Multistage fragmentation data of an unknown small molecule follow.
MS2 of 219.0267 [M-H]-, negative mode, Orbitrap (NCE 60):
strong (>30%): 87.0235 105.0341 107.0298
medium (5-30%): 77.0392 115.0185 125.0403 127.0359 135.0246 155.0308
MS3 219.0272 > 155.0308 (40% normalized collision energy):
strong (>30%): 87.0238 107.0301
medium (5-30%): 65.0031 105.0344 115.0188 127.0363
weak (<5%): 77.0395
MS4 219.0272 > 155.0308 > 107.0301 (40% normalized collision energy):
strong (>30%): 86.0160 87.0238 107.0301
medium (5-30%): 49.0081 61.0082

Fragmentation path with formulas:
C9H6F3O3- -(CHFO2)-> C8H5F2O- -(CHFO)-> C7H4F-
1. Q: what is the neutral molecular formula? C9H7F3O3
2. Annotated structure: O=C(O)C(O)c1cccc(C(F)(F)F)c1
3. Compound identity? 3-(Trifluoromethyl)mandelic acid
